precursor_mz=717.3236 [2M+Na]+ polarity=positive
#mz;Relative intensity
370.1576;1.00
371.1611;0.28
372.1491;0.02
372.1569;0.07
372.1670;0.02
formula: C18H25N3O2S
instrument: Bruker timsTOF Pro 2
collision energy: 20 eV
ccs: 289.5
